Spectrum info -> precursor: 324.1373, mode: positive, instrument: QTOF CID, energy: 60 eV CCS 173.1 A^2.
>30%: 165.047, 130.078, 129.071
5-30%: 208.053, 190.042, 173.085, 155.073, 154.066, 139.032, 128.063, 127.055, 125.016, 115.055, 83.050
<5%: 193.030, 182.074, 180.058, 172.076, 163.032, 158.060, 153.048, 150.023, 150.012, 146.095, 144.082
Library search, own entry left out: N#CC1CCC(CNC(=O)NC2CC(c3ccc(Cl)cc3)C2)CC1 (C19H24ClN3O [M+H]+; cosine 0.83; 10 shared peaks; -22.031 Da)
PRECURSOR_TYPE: [M+H]+
Formula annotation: C17H22ClNO3
Give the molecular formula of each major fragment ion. 165.047 C10H10Cl+; 130.078 C10H10+; 129.071 C10H9+; 128.063 C10H8+; 125.016 C7H6Cl+
Which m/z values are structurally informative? 125.016 = chlorobenzyl
Rings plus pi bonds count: 7
Annotation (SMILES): CC1CN(C(=O)CC(C)(C)CC(=O)O)Cc2c(Cl)cccc21
Any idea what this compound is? 5-(8-chloro-4-methyl-1,2,3,4-tetrahydroisoquinolin-2-yl)-3,3-dimethyl-5-oxopentanoic acid
